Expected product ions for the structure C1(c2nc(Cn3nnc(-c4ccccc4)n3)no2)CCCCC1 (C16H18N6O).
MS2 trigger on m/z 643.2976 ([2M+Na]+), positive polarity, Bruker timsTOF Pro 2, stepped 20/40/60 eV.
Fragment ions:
305.1384	17
333.1439	100
Collision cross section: 249.5
